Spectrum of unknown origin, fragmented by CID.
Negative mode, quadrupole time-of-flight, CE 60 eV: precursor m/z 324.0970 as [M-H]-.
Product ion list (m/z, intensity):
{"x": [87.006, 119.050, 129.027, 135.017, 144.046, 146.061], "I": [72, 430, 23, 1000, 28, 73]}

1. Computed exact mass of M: 325.1038
2. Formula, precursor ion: C15H13F3N3O2-
3. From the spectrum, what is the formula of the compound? C15H14F3N3O2
4. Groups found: amide, phenol, benzene ring, pyrazole, trifluoromethyl
5. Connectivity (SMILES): O=C(Cn1ccc(C(F)(F)F)n1)N1CCc2ccc(O)cc2C1
